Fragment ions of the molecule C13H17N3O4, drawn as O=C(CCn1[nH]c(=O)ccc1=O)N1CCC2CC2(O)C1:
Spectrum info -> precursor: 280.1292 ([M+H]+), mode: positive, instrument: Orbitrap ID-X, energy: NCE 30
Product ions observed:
mass=55.018, height=21 C3H3O+; mass=72.044, height=5 C3H6NO+; mass=96.081, height=6 C6H10N+; mass=97.065, height=6 C6H9O+; mass=113.034, height=6 C4H5N2O2+; mass=114.091, height=4 C6H12NO+; mass=167.045, height=100 C7H7N2O3+; mass=168.102, height=36 C9H14NO2+
